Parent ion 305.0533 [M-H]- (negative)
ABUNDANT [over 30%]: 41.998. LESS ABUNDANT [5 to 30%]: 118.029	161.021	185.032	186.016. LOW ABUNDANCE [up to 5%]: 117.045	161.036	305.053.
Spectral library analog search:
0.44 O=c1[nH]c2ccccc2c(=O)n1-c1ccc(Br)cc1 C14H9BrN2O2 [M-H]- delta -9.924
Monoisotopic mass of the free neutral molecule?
306.0616
Which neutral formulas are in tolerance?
C11H16FN2O3PS (+0.8 ppm), C9H11FN4O7 (-2.0 ppm), C14H20Cl2OS (-2.0 ppm), C10H18ClF2O4P (+2.1 ppm), C15H9F3N2O2 (-3.4 ppm); 37 CHNOPSFCl formulas within 5 ppm
Assigned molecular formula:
C15H9F3N2O2
What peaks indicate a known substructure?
41.998 = cyanate
Which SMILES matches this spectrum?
O=c1[nH]c2ccccc2c(=O)n1-c1cccc(C(F)(F)F)c1
Instrument:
Orbitrap ID-X
Collision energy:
NCE 60
